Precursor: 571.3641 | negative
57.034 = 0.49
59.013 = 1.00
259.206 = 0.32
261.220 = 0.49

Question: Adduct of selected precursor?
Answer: [M-H]-
Question: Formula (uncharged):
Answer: C34H52O7
Question: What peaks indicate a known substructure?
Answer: 59.013 = acetate or sugar cross-ring ion
Question: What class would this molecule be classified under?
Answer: Lipids and lipid-like molecules > Prenol lipids > Triterpenoids
Question: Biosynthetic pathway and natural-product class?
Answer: Terpenoids; Triterpenoids
Question: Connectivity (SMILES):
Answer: C=C(CCC(C)C1CCC2(C)C3=C(CC(O)C12C)C1(C)CCC(OC(=O)CC(=O)O)C(C)(C)C1CC3)C(C)C(=O)O
Question: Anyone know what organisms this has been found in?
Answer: Piptoporus betulinus
Question: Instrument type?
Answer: Orbitrap ID-X
Question: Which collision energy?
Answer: NCE 60
